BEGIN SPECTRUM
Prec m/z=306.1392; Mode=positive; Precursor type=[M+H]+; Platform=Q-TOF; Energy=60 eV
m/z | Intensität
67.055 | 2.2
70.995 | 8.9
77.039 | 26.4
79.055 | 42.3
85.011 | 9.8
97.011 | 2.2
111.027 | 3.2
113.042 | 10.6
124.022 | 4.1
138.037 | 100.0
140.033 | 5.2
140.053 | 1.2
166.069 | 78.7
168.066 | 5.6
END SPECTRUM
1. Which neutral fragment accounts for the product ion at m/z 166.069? C5H8N4O
2. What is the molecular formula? C14H19N5OS
3. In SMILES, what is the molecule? CC(NC(=O)CCn1cncn1)c1nc2c(s1)CCCC2
4. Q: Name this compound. N-[1-(4,5,6,7-tetrahydro-1,3-benzothiazol-2-yl)ethyl]-3-(1H-1,2,4-triazol-1-yl)propanamide
